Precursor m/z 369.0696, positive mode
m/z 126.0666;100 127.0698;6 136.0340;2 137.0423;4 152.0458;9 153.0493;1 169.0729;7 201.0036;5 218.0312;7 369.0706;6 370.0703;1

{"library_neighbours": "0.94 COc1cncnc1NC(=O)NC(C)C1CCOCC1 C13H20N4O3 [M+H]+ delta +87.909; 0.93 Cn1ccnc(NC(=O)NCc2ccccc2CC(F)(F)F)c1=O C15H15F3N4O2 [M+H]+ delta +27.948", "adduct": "[M+H]+", "candidate_formulas": "C14H14ClFN6OS (+0.2 ppm), C14H16N4O4S2 (+2.8 ppm), C10H21FO9S2 (+3.3 ppm), C13H19F2N2O2PS2 (+8.0 ppm); 177 CHNOPSFCl formulas within 10 ppm", "formula": "C14H16N4O4S2", "fragments": "169.0729 C6H9N4O2+; 152.0458 C6H6N3O2+; 126.0666 C5H8N3O+", "groups": "sulfone; urea; thiophene", "smiles": "CC1CC(NC(=O)Nc2nccn(C)c2=O)c2ccsc2S1(=O)=O", "instrument": "Bruker timsTOF Pro 2", "collision_energy": "20 eV", "ccs": "184.8"}
